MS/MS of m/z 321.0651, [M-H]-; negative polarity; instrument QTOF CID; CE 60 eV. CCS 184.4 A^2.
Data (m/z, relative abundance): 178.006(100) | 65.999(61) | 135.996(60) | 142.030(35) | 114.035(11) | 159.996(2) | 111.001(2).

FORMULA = C15H15ClN2O4
SMILES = CC(C)C(NC(=O)c1cc(-c2cccc(Cl)c2)on1)C(=O)O
